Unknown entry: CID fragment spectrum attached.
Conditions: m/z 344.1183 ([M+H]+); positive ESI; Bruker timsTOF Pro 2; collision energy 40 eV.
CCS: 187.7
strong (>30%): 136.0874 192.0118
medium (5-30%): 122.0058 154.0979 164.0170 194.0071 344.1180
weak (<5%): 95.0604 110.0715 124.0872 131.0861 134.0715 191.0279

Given [M+H]+, one obtains M = 344.1183 - 1.0073 = 343.1110 Da.
My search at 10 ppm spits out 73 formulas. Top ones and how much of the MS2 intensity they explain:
C11H12F3N9O -1.9 ppm, 100%
C16H17N5O2S +2.1 ppm, 100%
C12H17N5O7 -5.2 ppm, 100%
C8H13F4N9O2 -5.3 ppm, 100%
C13H15F2N5O4 +5.3 ppm, 100%
No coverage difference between C16H17N5O2S and C12H17N5O7 was observed; formula = C16H17N5O2S (+2.1 ppm, RDBE 11).
Assign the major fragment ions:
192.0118 C9H6NO2S+, loss of C7H12N4
164.0170 C8H6NOS+, loss of C8H12N4O
136.0874 C7H10N3+, loss of C9H8N2O2S
122.0058 C6H4NS+, loss of C10H14N4O2
110.0715 C5H8N3+, loss of C11H10N2O2S
Putative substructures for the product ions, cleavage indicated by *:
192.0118 *C(=O)c1ccc2c(c1)NC(=O)CS2
164.0170 *c1ccc2c(c1)NC(=O)CS2
136.0874 *C1CCc2nnc(C)n2C1
Formula C16H17N5O2S - structure c1(C(=O)NC2CCc3nnc(C)n3C2)ccc2c(c1)NC(=O)CS2.
